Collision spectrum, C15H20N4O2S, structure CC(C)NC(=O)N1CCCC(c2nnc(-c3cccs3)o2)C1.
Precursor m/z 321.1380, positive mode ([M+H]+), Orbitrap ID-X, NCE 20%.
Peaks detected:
236.0852 <100> "C11H14N3OS+";
321.1380 <40> "C15H21N4O2S+";
262.0644 <35> "C12H12N3O2S+";
207.0582 <7> "C10H11N2OS+"
